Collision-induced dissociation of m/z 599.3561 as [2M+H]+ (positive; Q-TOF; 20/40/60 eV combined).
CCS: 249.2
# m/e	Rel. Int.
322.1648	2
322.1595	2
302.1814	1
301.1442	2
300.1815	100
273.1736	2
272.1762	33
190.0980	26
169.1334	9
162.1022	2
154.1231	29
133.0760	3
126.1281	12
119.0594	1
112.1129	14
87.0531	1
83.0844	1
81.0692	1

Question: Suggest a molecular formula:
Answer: C16H21N5O
Question: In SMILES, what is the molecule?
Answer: CN(C(=O)Cn1nnc(-c2ccccc2)n1)C1CCCCC1
